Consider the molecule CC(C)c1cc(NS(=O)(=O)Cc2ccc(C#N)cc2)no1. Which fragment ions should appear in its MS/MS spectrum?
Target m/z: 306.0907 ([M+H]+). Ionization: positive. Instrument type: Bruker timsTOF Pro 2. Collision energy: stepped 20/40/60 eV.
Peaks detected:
Mass | 89.039 | 111.056 | 116.050 | 131.061 | 173.038 | 213.102 | 242.129 | 306.090
Rel. Int. | 32 | 10 | 100 | 4 | 13 | 6 | 30 | 8
assignment | C7H5+ | C5H7N2O+ | C8H6N+ | - | - | - | - | C14H16N3O3S+
